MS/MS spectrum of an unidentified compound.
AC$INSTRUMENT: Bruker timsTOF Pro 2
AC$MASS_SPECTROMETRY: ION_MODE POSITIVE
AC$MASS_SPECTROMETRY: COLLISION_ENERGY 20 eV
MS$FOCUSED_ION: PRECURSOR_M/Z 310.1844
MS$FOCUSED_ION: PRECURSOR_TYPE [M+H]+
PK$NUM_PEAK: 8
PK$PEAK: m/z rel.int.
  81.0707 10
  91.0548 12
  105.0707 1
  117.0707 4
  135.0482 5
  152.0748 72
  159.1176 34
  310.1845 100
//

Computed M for [M+H]+: 310.1844 - 1.0073 = 309.1771
Taking C17H27NO2S from the 15 candidates at 10 ppm (+2.8 ppm error, RDBE 5).
Going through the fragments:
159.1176 C12H15+, loss of C5H13NO2S
152.0748 C5H14NO2S+, loss of C12H14
135.0482 C5H11O2S+, loss of C12H17N
117.0707 C9H9+, loss of C8H19NO2S
91.0548 C7H7+, loss of C10H21NO2S
81.0707 C6H9+, loss of C11H19NO2S
The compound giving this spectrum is N-[1-(ethanesulfonyl)propan-2-yl]-3-methyl-3-phenylcyclopentan-1-amine, C17H27NO2S, SMILES CCS(=O)(=O)CC(C)NC1CCC(C)(c2ccccc2)C1.
